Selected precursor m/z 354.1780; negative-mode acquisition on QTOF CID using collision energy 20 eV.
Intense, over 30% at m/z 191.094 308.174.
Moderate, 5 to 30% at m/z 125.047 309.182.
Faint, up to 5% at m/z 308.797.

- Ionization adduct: [M+HCOO]-
- Provide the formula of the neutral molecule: C14H23N5O3
- Structure, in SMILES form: CC(C)OCC(=O)N1CCC(n2cnc(C(N)=O)c2N)CC1
- Identify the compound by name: 5-amino-1-{1-[2-(propan-2-yloxy)acetyl]piperidin-4-yl}-1H-imidazole-4-carboxamide
